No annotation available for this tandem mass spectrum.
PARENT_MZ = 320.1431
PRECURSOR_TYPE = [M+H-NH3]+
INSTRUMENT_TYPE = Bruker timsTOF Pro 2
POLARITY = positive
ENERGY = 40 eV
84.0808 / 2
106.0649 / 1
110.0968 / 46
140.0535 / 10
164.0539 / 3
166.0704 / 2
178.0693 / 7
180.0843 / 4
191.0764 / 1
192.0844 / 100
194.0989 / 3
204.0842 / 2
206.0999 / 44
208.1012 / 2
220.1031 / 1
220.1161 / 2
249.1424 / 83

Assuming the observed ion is [M+H-NH3]+, M is 320.1431 + 16.0193 = 336.1624 Da.
Of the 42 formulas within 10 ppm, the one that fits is C16H24N4O2S (+1.1 ppm, RDBE 7).
MS2 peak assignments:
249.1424 C14H21N2S+, loss of C2HNO2
206.0999 C12H16NS+, loss of C4H6N2O2
192.0844 C11H14NS+, loss of C5H8N2O2
180.0843 C10H14NS+, loss of C6H8N2O2
178.0693 C10H12NS+, loss of C6H10N2O2
140.0535 C7H10NS+, loss of C9H12N2O2
110.0968 C7H12N+, loss of C9H10N2O2S
These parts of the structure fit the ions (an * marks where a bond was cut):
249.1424 *C(C)N1CCC(c2nc3c(s2)CCCC3)CC1
206.0999 *CCC(CC*)c1nc2c(s1)CCCC2
140.0535 *c1nc2c(s1)CCCC2
110.0968 *C1CCN(C(*)C)CC1
Best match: CC(C(=O)NC(N)=O)N1CCC(c2nc3c(s2)CCCC3)CC1 [C16H24N4O2S]
